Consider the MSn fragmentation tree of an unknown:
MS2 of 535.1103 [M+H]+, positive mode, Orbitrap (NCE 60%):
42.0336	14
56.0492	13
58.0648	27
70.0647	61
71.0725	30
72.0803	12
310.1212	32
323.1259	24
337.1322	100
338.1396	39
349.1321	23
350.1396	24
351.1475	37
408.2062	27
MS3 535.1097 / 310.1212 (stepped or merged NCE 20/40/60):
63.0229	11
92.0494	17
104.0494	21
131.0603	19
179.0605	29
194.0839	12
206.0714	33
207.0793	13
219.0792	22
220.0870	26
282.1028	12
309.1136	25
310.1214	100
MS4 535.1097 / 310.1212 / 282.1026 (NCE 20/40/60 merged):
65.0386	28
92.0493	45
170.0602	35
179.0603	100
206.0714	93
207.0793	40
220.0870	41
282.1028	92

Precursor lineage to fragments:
C25H24IN6+, minus C5H10IN2 gives C20H14N4+, minus CH2N gives C19H12N3+
State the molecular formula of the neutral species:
C25H23IN6
Identify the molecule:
ortho-iodoHoechst 33258
SMILES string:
CN1CCN(c2ccc3nc(-c4ccc5nc(-c6ccccc6I)[nH]c5c4)[nH]c3c2)CC1
